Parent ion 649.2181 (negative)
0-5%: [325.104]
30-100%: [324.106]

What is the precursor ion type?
[2M-H]-
Computed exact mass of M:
325.1126
Give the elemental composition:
C16H17F2NO4
Which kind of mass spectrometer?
Bruker timsTOF Pro 2
Which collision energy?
20 eV
Collision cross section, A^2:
239.1
